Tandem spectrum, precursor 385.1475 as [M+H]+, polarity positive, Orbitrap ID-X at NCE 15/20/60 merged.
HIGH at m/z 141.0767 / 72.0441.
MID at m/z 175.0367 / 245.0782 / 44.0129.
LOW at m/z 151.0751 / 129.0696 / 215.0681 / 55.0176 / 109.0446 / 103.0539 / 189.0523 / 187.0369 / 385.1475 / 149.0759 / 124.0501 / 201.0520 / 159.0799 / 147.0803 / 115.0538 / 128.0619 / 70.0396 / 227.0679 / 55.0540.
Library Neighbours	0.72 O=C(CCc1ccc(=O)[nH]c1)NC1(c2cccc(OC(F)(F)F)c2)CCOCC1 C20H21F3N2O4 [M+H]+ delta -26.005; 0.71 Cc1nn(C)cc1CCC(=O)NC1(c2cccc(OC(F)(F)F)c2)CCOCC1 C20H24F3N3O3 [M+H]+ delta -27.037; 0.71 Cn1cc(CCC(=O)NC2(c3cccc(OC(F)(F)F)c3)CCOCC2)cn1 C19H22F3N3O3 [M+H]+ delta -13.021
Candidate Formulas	C15H24N6O2S2 (0.0 ppm), C22H22ClFN2O (-0.6 ppm), C17H19F3N4O3 (-1.8 ppm), C15H19ClF2N8 (+3.4 ppm); 64 CHNOPSFCl formulas within 5 ppm
Formula	C17H19F3N4O3
Smiles	O=C(CCn1ccnn1)NC1(c2cccc(OC(F)(F)F)c2)CCOCC1
